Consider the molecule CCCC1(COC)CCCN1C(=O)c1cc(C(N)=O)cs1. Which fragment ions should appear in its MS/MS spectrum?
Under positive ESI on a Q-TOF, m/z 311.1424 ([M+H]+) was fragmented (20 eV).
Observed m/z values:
```text
109.102 <35%>
153.996 <56%>
171.023 <15%>
183.023 <22%>
279.117 <100%>
311.143 <18%>
```
Ion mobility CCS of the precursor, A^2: 173.5
